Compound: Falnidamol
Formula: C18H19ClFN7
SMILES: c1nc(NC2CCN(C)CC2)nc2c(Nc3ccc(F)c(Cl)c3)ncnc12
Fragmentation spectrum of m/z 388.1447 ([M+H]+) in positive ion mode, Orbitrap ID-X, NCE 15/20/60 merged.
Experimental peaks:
Product m/z,I,label
42.034,4,C2H4N+
44.049,16,C2H6N+
55.054,35,C4H7+
69.070,3,C5H9+
70.065,36,C4H8N+
96.080,6,C6H10N+
98.096,100,C6H12N+
388.145,38,C18H20ClFN7+
